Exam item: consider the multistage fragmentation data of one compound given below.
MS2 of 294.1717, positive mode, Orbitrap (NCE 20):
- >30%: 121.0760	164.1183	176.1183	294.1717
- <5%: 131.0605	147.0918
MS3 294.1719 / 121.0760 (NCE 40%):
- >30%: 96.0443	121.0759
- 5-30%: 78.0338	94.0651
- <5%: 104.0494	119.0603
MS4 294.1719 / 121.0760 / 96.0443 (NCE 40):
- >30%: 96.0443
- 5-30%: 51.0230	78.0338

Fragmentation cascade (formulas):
C17H20N5+, minus C10H11N3 gives C7H9N2+
Which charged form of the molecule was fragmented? [M+H]+
What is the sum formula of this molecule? C17H19N5
Identify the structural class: Organoheterocyclic compounds > Diazinanes > Piperazines
Translate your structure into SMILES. c1(CN2CCN(c3ccccn3)CC2)nc2ccccc2[nH]1
